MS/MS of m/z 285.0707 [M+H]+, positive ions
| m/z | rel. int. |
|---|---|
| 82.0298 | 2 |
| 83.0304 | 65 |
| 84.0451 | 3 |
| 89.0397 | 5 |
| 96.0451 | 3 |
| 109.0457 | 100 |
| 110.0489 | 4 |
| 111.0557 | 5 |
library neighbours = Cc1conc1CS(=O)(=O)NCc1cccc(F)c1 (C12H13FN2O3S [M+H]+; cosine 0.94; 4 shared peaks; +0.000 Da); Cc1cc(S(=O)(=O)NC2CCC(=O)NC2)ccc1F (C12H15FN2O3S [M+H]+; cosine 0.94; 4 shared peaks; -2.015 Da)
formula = C12H13FN2O3S
diagnostic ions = 109.0457 = fluorobenzyl
smiles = Cc1cc(F)cc(S(=O)(=O)NCc2cc(C)no2)c1
instrument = Bruker timsTOF Pro 2
collision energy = 60 eV
ccs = 167.9
